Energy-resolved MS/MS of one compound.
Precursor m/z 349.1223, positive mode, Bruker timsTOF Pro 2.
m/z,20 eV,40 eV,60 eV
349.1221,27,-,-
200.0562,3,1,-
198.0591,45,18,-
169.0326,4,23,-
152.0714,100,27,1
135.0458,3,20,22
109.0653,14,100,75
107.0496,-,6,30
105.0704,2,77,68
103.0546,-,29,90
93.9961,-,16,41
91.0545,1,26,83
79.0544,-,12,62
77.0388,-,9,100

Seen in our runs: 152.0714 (C8H10NO2+) tops the low-energy scan, 77.0388 (C6H5+) tops the high-energy scan.
- Which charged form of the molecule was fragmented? [M+H]+
- Write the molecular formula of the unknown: C17H20N2O4S
- Connectivity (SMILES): CNS(=O)(=O)c1cccc(C(C)NC(=O)c2ccc(C)c(O)c2)c1
- Library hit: 3-hydroxy-4-methyl-N-{1-[3-(methylsulfamoyl)phenyl]ethyl}benzamide
